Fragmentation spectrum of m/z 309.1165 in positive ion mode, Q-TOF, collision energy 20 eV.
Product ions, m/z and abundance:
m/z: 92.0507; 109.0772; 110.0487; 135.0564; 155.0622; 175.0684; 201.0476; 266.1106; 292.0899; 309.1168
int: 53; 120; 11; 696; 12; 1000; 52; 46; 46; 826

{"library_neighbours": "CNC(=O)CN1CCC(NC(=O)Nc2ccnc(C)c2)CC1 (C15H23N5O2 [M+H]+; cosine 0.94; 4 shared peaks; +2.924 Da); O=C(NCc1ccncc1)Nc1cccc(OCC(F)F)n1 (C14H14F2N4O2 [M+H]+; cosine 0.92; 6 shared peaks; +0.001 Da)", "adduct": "[M+H]+", "formula": "C14H14F2N4O2", "rdbe": "9", "groups": "urea; pyridine", "smiles": "O=C(NCc1cccnc1)Nc1cccc(OCC(F)F)n1"}
